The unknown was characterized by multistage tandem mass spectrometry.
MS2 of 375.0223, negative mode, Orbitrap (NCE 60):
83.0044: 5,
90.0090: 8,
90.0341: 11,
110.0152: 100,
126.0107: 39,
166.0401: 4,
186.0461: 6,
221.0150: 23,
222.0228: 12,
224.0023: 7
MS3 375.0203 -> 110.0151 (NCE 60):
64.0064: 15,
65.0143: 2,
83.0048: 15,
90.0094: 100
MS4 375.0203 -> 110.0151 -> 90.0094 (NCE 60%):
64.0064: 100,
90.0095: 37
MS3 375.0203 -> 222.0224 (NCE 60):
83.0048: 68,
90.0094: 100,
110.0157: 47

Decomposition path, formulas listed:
C17H10Cl2FN4O- -(C13H9Cl2NO)-> C4HFN3- -(FH)-> C4N3-
C17H10Cl2FN4O- -(C7H4ClNO)-> C10H6ClFN3-
Adduct: [M-H]-
Formula: C17H11Cl2FN4O
Smiles: O=C(Nc1ccccc1Cl)c1ccc(Nc2nc(Cl)ncc2F)cc1
